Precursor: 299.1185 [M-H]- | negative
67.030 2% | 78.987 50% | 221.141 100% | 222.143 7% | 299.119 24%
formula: C12H20N4O3S
fragments: 221.141 C11H17N4O-, 78.987 CH3O2S-
rdbe: 5
smiles: CC(Cn1cccn1)NC(=O)C1CCCN1S(C)(=O)=O
name: 1-methanesulfonyl-N-[1-(1H-pyrazol-1-yl)propan-2-yl]pyrrolidine-2-carboxamide
instrument: Bruker timsTOF Pro 2
collision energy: 20 eV
ccs: 166.1
